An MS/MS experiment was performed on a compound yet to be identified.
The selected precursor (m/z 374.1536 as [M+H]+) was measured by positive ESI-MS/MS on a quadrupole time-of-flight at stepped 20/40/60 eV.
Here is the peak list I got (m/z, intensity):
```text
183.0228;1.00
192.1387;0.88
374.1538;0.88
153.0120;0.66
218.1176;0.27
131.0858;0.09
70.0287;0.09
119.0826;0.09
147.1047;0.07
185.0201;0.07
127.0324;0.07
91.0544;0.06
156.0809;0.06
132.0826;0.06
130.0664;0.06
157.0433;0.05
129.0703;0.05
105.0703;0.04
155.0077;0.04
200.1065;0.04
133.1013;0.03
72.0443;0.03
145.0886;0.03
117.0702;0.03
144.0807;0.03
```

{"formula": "C19H23N3O3S", "smiles": "O1CCc2nc(NC(=O)N3CCOC(c4ccc(CC)cc4)C3)sc2C1"}
